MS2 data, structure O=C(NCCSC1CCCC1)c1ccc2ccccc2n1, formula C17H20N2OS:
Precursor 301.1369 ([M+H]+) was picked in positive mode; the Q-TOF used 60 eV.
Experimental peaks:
major: 128.050
moderate: 101.039, 155.061
minor: 61.011, 69.070, 77.038
